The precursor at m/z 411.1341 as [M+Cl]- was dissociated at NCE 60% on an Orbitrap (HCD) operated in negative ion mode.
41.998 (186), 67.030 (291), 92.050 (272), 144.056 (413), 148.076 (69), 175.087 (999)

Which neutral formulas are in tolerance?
C20H20N6O2 (-0.2 ppm), C12H30ClN4O5P (+1.2 ppm), C11H26ClFN6O5 (+2.6 ppm); 49 CHNOPSFCl formulas within 5 ppm
Elemental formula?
C20H20N6O2
Precursor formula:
C20H20ClN6O2-
Main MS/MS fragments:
175.087 C10H11N2O-; 144.056 C8H6N3-; 67.030 C3H3N2-
In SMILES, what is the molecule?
N(Cc1cccnc1-n1ccnc1)C(=O)Nc1cccc(C(=O)NC2CC2)c1
